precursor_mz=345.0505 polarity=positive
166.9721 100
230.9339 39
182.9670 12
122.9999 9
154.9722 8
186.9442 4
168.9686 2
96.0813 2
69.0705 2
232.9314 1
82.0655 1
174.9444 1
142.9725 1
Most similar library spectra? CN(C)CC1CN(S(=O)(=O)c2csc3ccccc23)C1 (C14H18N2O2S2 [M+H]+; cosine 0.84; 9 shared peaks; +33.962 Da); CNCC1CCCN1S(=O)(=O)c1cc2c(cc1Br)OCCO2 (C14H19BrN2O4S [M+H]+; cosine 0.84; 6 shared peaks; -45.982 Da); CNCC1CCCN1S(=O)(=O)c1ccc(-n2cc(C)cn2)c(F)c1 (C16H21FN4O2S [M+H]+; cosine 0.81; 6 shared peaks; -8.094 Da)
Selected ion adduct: [M+H]+
Identify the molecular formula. C14H17ClN2O2S2
Precursor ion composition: C14H18ClN2O2S2+
Which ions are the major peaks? 230.9339 C8H4ClO2S2+; 186.9442 C7H4ClS2+; 166.9721 C8H4ClS+
Tentative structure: Clc1ccc2sc(S(=O)(=O)N3CCC(N)CC3C)cc2c1
Which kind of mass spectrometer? Bruker timsTOF Pro 2
Energy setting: 40 eV
Collision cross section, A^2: 181.4
